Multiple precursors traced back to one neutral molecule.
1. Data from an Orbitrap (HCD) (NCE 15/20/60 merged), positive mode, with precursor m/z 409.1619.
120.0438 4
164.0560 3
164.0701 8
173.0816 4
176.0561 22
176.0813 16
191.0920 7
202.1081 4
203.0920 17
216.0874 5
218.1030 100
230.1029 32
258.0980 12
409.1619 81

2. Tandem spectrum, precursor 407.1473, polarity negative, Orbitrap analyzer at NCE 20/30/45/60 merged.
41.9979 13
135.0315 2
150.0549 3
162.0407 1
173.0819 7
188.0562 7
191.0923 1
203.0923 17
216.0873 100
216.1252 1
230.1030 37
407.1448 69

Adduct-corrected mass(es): 408.1546 from 409.1619 as [M+H]+, 408.1546 from 407.1473 as [M-H]-.
Which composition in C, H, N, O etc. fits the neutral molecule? C20H20N6O4
What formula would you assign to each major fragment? from the [M+H]+ precursor, 258.0980 C12H12N5O2+; 230.1029 C11H12N5O+; 218.1030 C10H12N5O+; 176.0561 C7H6N5O+; 164.0701 C9H10NO2+
Which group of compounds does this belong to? Benzoic acids and derivatives
Predicted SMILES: COC(=O)c1ccc(NC(=O)Cn2cnc3nc(N4CCCC4)ncc3c2=O)cc1
